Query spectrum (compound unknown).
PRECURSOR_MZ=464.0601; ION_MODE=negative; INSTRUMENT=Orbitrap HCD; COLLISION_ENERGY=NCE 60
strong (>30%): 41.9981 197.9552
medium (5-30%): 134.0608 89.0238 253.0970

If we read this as [M-H]-, the neutral should be 464.0601 + 1.0073 = 465.0674 Da.
The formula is C23H20BrN3O3 (-3.1 ppm, RDBE 15).
My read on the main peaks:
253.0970 C15H13N2O2-, loss of C8H6BrNO
197.9552 C7H5BrNO-, loss of C16H14N2O2
134.0608 C8H8NO-, loss of C15H11BrN2O2
41.9981 CNO-, loss of C22H19BrN2O2; cyanate
Each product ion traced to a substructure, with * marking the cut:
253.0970 *c1ccc(NC(=O)c2cc3c([nH]c2=O)CCC3)cc1
197.9552 *NC(=O)c1ccc(Br)cc1
134.0608 *c1cc2c([nH]c1=O)CCC2
Pretty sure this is c1(CNC(=O)c2ccc(Br)cc2)ccc(NC(=O)c2cc3c([nH]c2=O)CCC3)cc1 - formula checks out as C23H20BrN3O3.
